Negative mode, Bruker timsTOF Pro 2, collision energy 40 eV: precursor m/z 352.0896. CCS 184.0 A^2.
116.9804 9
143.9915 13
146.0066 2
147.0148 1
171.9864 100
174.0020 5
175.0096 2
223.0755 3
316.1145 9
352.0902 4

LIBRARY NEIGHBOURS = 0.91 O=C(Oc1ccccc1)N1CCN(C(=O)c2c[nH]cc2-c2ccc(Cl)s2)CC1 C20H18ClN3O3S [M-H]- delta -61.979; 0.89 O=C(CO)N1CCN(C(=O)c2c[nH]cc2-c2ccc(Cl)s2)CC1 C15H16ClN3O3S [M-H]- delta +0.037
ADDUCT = [M-H]-
FORMULA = C16H20ClN3O2S
FRAGMENTS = 316.1145 C16H18N3O2S-, 174.0020 C9H4NOS-, 171.9864 C9H2NOS-, 143.9915 C8H2NS-
SMILES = CC(O)CN1CCN(C(=O)c2c[nH]cc2-c2ccc(Cl)s2)CC1
